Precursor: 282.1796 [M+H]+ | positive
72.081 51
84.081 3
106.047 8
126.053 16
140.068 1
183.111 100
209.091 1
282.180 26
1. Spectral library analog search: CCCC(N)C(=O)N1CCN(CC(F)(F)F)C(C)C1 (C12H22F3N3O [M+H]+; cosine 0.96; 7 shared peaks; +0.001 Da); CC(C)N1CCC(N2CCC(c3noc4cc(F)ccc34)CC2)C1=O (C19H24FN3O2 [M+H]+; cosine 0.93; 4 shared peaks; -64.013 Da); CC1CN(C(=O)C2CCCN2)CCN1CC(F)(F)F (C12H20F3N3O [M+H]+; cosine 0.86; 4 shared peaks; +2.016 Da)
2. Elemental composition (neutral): C12H22F3N3O
3. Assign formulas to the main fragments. 183.111 C7H14F3N2+; 126.053 C4H7F3N+; 106.047 C4H6F2N+; 84.081 C5H10N+; 72.081 C4H10N+
4. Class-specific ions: 72.081 = valine immonium
5. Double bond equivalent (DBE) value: 2
6. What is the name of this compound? (2S)-2-amino-3-methyl-1-[3-methyl-4-(2,2,2-trifluoroethyl)piperazin-1-yl]butan-1-one
7. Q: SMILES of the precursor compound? CC(C)C(N)C(=O)N1CCN(CC(F)(F)F)C(C)C1
8. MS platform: Bruker timsTOF Pro 2
9. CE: stepped 20/40/60 eV
10. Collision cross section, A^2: 163.3
